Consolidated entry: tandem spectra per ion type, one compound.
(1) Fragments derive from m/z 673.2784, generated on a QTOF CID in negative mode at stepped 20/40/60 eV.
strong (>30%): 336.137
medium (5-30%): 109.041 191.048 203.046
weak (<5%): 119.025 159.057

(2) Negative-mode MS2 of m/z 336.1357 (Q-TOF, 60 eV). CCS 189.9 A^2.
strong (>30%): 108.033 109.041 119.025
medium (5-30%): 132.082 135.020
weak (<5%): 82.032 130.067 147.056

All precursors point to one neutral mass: 337.1428 from 673.2784 as [2M-H]-; 337.1430 from 336.1357 as [M-H]-.
formula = C19H19N3O3
fragments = from the [2M-H]- precursor, 336.137 C19H18N3O3-; 203.046 C10H7N2O3-; 109.041 C5H5N2O-
name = 1-(2,3-dihydro-1H-inden-5-yl)-N-(4-hydroxypyridin-3-yl)-5-oxopyrrolidine-3-carboxamide
smiles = O=C(Nc1cnccc1O)C1CC(=O)N(c2ccc3c(c2)CCC3)C1
